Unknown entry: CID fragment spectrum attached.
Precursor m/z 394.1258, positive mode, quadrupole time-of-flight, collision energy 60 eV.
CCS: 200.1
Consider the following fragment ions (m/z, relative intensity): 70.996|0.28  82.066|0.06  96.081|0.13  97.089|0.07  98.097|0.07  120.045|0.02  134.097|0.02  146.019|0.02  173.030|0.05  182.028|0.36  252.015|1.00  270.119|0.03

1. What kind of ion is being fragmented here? [M+H]+
2. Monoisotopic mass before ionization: 393.1181
3. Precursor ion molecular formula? C18H24N3O3S2+
4. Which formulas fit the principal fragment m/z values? 252.015 C11H10NO2S2+, 98.097 C6H12N+, 97.089 C6H11N+, 96.081 C6H10N+, 82.066 C5H8N+
5. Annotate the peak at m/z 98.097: C6H12N+
6. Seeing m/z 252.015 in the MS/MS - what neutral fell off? C7H14N2O
7. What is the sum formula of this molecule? C18H23N3O3S2
8. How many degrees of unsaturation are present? 9
9. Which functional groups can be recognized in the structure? amide; tertiary amine; benzene ring; piperidine; thiazole
10. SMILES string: CC1(C(N)=O)CCCCN1Cc1csc(-c2ccc(S(C)(=O)=O)cc2)n1
11. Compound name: 1-{[2-(4-methanesulfonylphenyl)-1,3-thiazol-4-yl]methyl}-2-methylpiperidine-2-carboxamide
